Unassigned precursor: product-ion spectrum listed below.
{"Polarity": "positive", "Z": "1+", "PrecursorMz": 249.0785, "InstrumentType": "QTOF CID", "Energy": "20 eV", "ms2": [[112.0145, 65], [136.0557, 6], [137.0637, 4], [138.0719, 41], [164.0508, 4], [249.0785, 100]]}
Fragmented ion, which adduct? [M+H]+
Exact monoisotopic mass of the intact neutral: 248.0710
What's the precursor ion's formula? C11H10FN4O2+
Loss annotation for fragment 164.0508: C2H3N3O
What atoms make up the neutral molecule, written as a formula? C11H9FN4O2
In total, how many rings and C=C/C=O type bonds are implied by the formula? 9
Give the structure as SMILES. O=C(c1nc(=O)[nH][nH]1)N1CCc2ccc(F)cc21
